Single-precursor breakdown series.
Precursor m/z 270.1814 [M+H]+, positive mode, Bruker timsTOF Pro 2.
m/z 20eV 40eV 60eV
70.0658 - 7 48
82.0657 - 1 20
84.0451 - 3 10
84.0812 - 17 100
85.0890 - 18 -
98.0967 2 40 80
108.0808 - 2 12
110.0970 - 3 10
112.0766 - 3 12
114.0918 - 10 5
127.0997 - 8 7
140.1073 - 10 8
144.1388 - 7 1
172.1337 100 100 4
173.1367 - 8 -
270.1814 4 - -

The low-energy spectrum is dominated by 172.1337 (C9H18NO2+), the high-energy spectrum by 84.0812 (C5H10N+).
{"fragments": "172.1337 C9H18NO2+; 112.0766 C6H10NO+; 108.0808 C7H10N+; 98.0967 C6H12N+; 85.0890 C5H11N+; 84.0812 C5H10N+; 84.0451 C4H6NO+; 82.0657 C5H8N+", "formula": "C13H23N3O3", "smiles": "COCC1CN(Cc2nnc(CC)o2)CC(C)(C)O1"}
